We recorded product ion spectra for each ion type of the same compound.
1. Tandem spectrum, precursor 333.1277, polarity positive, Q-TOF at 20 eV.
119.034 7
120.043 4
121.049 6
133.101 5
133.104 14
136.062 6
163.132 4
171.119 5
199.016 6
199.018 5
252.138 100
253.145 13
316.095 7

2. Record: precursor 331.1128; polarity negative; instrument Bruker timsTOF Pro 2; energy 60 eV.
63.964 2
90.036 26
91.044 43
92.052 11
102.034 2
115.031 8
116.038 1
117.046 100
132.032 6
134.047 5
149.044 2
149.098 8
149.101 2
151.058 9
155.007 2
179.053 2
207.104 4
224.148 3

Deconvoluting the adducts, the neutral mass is 332.1204 from 333.1277 as [M+H]+; 332.1201 from 331.1128 as [M-H]-.
1. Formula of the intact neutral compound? C17H20N2O3S
2. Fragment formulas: from the [M-H]- precursor, 151.058 C9H11S-, 117.046 C7H5N2-, 92.052 C6H6N-, 91.044 C6H5N-, 90.036 C6H4N-
3. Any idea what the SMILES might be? Cc1cc(C)c(C)c(S(=O)(=O)Nc2ccccc2C(N)=O)c1C
4. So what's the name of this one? 2-(2,3,5,6-tetramethylbenzenesulfonamido)benzamide
